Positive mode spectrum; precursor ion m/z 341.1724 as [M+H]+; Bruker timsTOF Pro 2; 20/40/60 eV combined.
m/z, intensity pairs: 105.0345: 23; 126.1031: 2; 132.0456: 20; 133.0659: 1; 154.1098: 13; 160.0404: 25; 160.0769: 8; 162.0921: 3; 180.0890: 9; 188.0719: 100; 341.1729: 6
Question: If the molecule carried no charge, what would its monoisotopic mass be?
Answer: 340.1648
Question: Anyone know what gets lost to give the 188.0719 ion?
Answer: C6H11N5
Question: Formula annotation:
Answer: C17H20N6O2
Question: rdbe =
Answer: 11
Question: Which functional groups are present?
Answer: amide; benzene ring; indole; piperidine
Question: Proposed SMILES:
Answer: c1(OCC)ccc2cc(C(=O)N3CCCC(c4nnn[nH]4)C3)[nH]c2c1
